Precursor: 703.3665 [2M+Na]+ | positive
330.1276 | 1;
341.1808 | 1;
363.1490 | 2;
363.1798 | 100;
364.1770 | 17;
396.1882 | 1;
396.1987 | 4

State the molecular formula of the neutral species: C19H24N4O2
Assign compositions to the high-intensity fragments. 363.1798 C19H24N4NaO2+
Instrument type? Bruker timsTOF Pro 2
CE: 40 eV
CCS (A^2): 262.4
